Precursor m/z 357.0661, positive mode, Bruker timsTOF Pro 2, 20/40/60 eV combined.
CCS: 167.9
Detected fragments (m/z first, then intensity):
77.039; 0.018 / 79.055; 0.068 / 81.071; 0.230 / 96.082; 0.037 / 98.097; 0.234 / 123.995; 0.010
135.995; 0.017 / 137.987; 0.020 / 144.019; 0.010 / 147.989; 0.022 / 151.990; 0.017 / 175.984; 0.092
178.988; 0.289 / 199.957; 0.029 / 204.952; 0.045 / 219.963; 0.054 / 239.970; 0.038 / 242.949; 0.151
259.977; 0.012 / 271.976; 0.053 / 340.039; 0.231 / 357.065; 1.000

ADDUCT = [M+H]+
FORMULA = C13H16ClF3N2O2S
SMILES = NC1CCCCC1NS(=O)(=O)c1c(Cl)cccc1C(F)(F)F
NAME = N-[(1R,2R)-2-aminocyclohexyl]-2-chloro-6-(trifluoromethyl)benzene-1-sulfonamide
